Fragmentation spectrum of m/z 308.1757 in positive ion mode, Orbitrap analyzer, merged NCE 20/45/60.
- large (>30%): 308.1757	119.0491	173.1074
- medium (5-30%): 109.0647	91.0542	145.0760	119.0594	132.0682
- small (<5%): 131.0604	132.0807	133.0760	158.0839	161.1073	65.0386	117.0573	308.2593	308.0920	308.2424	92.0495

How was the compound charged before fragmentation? [M+H]+
What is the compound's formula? C19H21N3O
Tentative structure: CCCn1c(CNC(=O)c2cccc(C)c2)nc2ccccc21
